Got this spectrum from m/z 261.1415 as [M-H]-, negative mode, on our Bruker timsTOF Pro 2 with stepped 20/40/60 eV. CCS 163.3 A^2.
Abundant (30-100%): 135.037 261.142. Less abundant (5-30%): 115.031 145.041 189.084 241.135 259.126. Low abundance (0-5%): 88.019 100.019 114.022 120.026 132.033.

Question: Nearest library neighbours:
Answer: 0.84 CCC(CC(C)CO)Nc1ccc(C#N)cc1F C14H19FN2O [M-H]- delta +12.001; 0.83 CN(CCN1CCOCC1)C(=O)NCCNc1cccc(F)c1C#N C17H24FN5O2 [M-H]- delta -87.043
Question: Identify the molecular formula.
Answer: C15H19FN2O
Question: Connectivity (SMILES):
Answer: CC(C)C(O)C1(CNc2ccc(C#N)cc2F)CC1
